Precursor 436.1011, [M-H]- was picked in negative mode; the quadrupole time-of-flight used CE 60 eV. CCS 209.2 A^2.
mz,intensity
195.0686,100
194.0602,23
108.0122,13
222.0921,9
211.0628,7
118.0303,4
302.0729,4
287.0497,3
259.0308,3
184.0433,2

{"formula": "C19H23N3O5S2", "smiles": "CN(C)S(=O)(=O)c1cccc(C(=O)Nc2ccc(S(=O)(=O)N3CCCC3)cc2)c1", "name": "3-(dimethylsulfamoyl)-N-[4-(pyrrolidine-1-sulfonyl)phenyl]benzamide"}
